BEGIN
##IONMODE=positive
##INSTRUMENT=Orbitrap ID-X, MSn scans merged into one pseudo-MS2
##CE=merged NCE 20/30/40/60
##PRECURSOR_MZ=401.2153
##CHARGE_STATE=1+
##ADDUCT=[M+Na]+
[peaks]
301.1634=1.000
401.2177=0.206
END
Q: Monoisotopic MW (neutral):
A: 378.2267
Q: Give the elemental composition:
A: C19H30N4O4
Q: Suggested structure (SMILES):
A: Cc1cc(OC2CCN(C(=O)C(C)NC(=O)OC(C)(C)C)CC2)nc(C)n1
